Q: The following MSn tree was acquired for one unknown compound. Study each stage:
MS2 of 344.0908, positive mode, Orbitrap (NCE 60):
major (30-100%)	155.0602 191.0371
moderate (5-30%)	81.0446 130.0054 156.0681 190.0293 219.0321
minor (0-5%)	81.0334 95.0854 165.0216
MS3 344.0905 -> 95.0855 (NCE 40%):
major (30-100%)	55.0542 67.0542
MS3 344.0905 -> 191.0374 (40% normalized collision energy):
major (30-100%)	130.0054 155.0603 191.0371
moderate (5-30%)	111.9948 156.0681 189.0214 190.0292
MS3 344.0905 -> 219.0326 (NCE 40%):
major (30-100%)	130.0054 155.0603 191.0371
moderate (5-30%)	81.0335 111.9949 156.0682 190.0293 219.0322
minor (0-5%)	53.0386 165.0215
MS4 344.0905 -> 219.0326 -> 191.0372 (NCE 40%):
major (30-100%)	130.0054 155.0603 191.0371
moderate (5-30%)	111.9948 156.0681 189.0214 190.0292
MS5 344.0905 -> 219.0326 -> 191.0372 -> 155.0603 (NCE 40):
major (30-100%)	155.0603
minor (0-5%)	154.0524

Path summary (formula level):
C16H15ClN5O2+ -(C6H7N3O2)-> C10H8ClN2+
C16H15ClN5O2+ -(C5H7N3O)-> C11H8ClN2O+ -(CO)-> C10H8ClN2+ -(ClH)-> C10H7N2+
adduct: [M+H]+
formula: C16H14ClN5O2
smiles: O=C(Cn1cccn1)N1CCc2nc3ccc(Cl)cn3c(=O)c2C1
